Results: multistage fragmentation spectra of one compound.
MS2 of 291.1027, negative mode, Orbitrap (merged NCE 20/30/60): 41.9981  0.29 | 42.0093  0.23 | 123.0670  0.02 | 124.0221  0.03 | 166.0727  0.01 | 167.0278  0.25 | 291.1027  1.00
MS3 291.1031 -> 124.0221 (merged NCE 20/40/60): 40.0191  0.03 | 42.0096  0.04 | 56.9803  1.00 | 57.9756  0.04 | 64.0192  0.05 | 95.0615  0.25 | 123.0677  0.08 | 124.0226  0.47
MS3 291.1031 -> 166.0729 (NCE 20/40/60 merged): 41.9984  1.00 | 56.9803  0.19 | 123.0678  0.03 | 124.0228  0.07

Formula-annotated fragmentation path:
C12H15N6OS- -(C6H9N5O)-> C6H6NS-
C12H15N6OS- -(C6H7NS)-> C6H8N5O-
{"adduct": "[M-H]-", "formula": "C12H16N6OS", "smiles": "CC(C)C(NC(=O)c1csc(C2CC2)n1)c1nn[nH]n1"}
